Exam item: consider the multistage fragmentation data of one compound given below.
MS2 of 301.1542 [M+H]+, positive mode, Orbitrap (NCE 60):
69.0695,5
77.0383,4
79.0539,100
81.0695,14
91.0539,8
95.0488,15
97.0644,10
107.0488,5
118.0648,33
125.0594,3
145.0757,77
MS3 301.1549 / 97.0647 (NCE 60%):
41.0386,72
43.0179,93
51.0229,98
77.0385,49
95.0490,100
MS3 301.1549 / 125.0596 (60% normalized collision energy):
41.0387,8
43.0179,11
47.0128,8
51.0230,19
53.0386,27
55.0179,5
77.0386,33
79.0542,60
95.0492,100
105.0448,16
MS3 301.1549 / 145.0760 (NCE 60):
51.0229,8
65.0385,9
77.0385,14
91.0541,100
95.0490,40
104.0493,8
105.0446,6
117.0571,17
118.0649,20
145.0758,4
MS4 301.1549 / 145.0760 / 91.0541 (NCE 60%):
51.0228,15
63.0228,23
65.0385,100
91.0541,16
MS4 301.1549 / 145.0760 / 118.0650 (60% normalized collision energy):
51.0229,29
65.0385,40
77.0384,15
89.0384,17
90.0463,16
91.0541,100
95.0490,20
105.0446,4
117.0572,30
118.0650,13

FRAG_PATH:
C17H21N2O3+, minus C11H12N2O2 gives C6H9O+
C17H21N2O3+, minus C10H12N2O gives C7H9O2+
C17H21N2O3+, minus C8H12O3 gives C9H9N2+, minus C2H2N2 gives C7H7+
C17H21N2O3+, minus C8H12O3 gives C9H9N2+, minus CHN gives C8H8N+
{"formula": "C17H20N2O3", "smiles": "COC1CCC(C(=O)O)(n2cc(-c3ccccc3)cn2)CC1"}
